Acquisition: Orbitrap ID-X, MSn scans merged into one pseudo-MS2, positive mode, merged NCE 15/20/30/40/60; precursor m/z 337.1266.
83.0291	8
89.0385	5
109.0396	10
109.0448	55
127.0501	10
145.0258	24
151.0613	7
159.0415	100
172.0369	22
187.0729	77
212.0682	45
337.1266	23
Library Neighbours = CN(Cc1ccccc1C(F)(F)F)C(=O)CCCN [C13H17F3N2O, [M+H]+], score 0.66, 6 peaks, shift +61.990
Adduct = [M+H]+
Neutral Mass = 336.1198
Candidate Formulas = C8H19F3N6O3S (+0.5 ppm), C16H15F3N4O (-1.4 ppm), C11H13FN10O2 (-4.1 ppm), C17H20O7 (-4.7 ppm); 35 CHNOPSFCl formulas within 5 ppm
Formula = C16H15F3N4O
Smiles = Cc1cc(-c2nc(C(C)(C)c3cccc(C(F)(F)F)c3)no2)n[nH]1
